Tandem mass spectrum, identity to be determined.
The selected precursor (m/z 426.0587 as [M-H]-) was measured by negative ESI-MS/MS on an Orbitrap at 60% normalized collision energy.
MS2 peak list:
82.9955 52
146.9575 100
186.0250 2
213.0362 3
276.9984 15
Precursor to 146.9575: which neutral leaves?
C16H13N3O2
MolecularFormula:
C20H17N3O4S2
List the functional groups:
aniline nitrogen, sulfonamide, benzene ring, thiophene
Resolved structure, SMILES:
CCOc1ccc(-c2nc(-c3ccc(NS(=O)(=O)c4cccs4)cc3)no2)cc1
